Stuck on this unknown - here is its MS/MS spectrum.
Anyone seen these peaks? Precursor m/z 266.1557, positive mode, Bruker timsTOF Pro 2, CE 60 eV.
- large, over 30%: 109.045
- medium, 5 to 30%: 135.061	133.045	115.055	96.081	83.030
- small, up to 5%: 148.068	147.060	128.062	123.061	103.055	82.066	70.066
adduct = [M+H]+
formula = C15H20FNO2
smiles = O=C(O)CCN1CCC(Cc2cccc(F)c2)CC1
